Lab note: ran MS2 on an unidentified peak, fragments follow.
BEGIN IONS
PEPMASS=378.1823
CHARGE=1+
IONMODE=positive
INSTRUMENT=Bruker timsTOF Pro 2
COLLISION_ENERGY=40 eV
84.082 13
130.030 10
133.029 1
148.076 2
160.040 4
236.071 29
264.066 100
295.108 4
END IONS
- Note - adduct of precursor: [M+H]+
- Precursor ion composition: C22H24N3O3+
- Major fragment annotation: 295.108 C17H15N2O3+; 264.066 C16H10NO3+; 236.071 C15H10NO2+; 160.040 C9H6NO2+; 130.030 C8H4NO+; 84.082 C5H10N+
- Which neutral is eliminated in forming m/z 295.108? C5H9N
- Predicted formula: C22H23N3O3
- Inferred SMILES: CN(C(=O)c1cccc(CN2C(=O)c3ccccc3C2=O)c1)C1CCNCC1
